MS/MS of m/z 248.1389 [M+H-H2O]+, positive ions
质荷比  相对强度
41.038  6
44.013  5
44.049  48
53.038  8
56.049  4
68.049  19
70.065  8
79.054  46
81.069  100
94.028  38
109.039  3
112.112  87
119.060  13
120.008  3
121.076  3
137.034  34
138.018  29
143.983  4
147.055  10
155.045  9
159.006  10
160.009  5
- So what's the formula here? C13H19N3O3
- Which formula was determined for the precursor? C13H18N3O2+
- DBE: 6
- Notes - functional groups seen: amide; alcohol
- Molecular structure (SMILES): CN(CC1(O)CCCC1)C(=O)c1cc(C(N)=O)c[nH]1
- Instrument: Orbitrap ID-X
- Which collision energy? 60% (normalized)
